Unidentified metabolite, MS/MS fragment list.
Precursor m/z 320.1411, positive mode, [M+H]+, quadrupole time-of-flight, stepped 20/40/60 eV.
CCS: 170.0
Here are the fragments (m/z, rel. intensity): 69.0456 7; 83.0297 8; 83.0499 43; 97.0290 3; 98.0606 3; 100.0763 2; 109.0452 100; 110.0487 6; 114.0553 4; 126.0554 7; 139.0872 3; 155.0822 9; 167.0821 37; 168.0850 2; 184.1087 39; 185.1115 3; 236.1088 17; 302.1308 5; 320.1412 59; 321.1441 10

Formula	C16H18FN3O3
Smiles	Cc1noc(C2OCCC2CNC(=O)Cc2ccccc2F)n1
